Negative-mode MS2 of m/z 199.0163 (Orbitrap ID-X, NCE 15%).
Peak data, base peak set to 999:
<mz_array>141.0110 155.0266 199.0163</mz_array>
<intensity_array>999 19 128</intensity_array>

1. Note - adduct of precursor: [M-H]-
2. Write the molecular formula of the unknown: C9H9ClO3
3. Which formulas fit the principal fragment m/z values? 141.0110 C7H6ClO-
4. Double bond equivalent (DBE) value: 5
5. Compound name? MCPA
6. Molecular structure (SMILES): Cc1cc(Cl)ccc1OCC(=O)O
